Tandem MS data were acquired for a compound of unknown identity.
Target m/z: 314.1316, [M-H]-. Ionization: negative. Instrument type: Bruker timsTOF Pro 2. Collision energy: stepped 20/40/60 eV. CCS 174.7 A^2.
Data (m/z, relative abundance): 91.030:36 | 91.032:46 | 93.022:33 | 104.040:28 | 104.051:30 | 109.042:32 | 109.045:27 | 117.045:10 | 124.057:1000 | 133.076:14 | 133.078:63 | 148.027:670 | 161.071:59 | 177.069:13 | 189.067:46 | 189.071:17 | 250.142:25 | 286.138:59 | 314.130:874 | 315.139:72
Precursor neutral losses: CO (carbon monoxide) to 286.138. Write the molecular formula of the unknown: C17H18FN3O2. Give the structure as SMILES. Cc1ccc(F)c(N2CCCC(NC(=O)c3ccc[nH]3)C2=O)c1.
